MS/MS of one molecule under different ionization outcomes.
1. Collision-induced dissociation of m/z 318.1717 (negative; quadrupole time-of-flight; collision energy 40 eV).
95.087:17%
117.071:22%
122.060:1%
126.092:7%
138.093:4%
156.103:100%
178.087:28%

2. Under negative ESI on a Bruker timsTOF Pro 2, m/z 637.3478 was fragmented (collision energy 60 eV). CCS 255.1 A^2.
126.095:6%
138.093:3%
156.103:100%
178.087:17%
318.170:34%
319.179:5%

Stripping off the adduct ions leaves 319.1790 from 318.1717 as [M-H]-; 319.1775 from 637.3478 as [2M-H]-.
FORMULA: C18H25NO4
FRAGMENTS: from the [2M-H]- precursor, 318.170 C18H24NO4-; 178.087 C10H12NO2-; 156.103 C8H14NO2-; 138.093 C8H12NO-; 126.095 C7H12NO-
SMILES: Cc1ccccc1C(CC(=O)O)NC(=O)CCC1CCOCC1
